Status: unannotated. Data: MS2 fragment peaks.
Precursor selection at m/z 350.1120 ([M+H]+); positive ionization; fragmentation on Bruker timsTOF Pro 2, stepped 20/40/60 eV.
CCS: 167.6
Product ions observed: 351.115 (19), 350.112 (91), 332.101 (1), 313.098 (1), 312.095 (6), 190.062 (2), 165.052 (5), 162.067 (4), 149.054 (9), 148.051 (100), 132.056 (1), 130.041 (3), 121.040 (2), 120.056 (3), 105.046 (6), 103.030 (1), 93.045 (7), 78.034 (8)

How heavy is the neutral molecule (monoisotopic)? 349.1038. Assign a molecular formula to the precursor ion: C17H15F3N3O2+. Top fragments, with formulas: 312.095 C17H12F2N3O+; 165.052 C10H7F2+; 162.067 C8H8N3O+. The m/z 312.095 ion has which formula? C17H12F2N3O+. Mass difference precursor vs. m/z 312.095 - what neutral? FH3O. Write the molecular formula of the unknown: C17H14F3N3O2. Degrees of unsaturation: 11. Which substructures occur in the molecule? alcohol, benzene ring, pyridine, pyrimidine, trifluoromethyl. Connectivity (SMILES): O=c1c2ccncc2ncn1CC(O)Cc1ccc(C(F)(F)F)cc1.
